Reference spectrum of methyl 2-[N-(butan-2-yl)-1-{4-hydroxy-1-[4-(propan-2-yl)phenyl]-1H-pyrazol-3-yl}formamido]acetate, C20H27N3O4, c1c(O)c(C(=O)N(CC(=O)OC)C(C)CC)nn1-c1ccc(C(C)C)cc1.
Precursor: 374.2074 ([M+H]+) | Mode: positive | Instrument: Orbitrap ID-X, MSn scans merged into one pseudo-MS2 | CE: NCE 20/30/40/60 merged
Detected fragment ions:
| Ion m/z | I(rel) | ion |
| --- | --- | --- |
| 78.046 | 8 | C6H6+ |
| 90.055 | 17 | C3H8NO2+ |
| 91.054 | 54 | C7H7+ |
| 95.049 | 7 | C6H7O+ |
| 104.049 | 9 |  |
| 104.062 | 44 | C8H8+ |
| 131.073 | 21 |  |
| 132.044 | 17 |  |
| 137.096 | 7 |  |
| 146.096 | 26 |  |
| 146.117 | 24 | C7H16NO2+ |
| 147.092 | 9 |  |
| 186.079 | 11 | C11H10N2O+ |
| 229.097 | 100 | C13H13N2O2+ |
| 247.108 | 53 |  |
| 318.145 | 52 | C16H20N3O4+ |
